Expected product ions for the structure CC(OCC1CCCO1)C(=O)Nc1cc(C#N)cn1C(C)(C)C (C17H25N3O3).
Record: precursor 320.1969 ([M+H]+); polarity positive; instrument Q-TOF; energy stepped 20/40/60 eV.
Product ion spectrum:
67.0546: 9 C5H7+; 85.0651: 80 C5H9O+; 108.0559: 19 C5H6N3+; 117.0450: 6; 129.0914: 33 C7H13O2+; 134.0715: 23 C7H8N3+; 162.0666: 14 C8H8N3O+; 180.0775: 5 C8H10N3O2+; 264.1345: 100 C13H18N3O3+
Ion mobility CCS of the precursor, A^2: 178.3
